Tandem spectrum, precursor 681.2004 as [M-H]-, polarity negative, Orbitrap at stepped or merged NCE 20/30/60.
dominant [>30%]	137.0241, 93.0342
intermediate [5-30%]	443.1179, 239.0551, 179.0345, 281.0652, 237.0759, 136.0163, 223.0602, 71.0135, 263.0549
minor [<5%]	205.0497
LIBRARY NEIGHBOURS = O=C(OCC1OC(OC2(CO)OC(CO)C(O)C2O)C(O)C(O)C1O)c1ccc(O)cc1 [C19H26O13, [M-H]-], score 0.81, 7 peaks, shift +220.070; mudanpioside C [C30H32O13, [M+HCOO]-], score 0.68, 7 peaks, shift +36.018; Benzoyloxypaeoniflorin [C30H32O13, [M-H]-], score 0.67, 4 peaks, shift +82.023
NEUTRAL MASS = 682.2109
FORMULA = C31H38O17
FRAGMENTS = 443.1179 C19H23O12-; 281.0652 C13H13O7-; 239.0551 C11H11O6-; 237.0759 C12H13O5-; 179.0345 C9H7O4-; 137.0241 C7H5O3-; 136.0163 C7H4O3-; 93.0342 C6H5O-
NAME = Tenuifoliside A
SMILES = c1cc(O)ccc1C(=O)OCC1OC(OC2(CO)OC(CO)C(O)C2OC(=O)C=Cc2cc(OC)c(OC)c(OC)c2)C(O)C(O)C1O
MAIN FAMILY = Polygalaceae
